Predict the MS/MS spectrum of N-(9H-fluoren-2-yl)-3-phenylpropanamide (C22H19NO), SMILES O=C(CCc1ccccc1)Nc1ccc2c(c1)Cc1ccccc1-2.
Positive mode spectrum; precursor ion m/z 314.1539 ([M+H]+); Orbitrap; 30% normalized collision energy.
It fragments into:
mass = np.array([314.154,182.096,133.065,105.070,91.054])
h = np.array([0.40,1.00,0.03,0.74,0.13])
